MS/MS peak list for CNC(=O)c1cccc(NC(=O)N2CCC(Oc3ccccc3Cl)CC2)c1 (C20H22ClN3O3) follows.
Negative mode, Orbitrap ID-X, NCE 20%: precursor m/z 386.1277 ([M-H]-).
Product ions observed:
**>30%** 126.9954
**5-30%** 258.1237 386.1259
**<5%** 175.0510
